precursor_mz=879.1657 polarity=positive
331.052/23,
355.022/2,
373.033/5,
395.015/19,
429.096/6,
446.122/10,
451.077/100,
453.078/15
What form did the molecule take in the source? [2M+Na]+. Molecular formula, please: C18H21FN2O5S2. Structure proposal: CC(C)(C)S(=O)(=O)Cc1cccc(NC(=O)c2ccc(S(N)(=O)=O)c(F)c2)c1. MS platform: Bruker timsTOF Pro 2. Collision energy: stepped 20/40/60 eV. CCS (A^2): 281.3.
